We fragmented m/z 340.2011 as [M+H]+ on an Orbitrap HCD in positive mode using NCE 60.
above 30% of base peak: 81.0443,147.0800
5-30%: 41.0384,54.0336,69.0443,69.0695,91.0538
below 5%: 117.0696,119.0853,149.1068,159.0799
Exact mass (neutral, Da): 339.1947. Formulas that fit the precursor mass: C15H26ClN7 (0.0 ppm), C12H29N5O4S (-0.6 ppm), C13H22FN9O (+2.0 ppm), C20H25N3O2 (-2.5 ppm), C13H30N3O5P (+4.5 ppm); 14 CHNOPSFCl formulas within 5 ppm. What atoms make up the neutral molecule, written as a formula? C20H25N3O2. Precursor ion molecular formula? C20H26N3O2+. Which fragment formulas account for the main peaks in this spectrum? 159.0799 C11H11O+, 147.0800 C10H11O+, 91.0538 C7H7+, 81.0443 C4H5N2+, 69.0695 C5H9+, 69.0443 C3H5N2+, 54.0336 C3H4N+, 41.0384 C3H5+. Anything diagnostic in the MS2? 91.0538 = benzyl/tropylium. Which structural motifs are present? amide, methoxy, benzene ring, pyrazole. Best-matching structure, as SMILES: C(C1CCC1)n1cc(CNC(=O)C2CCc3cccc(OC)c32)cn1.
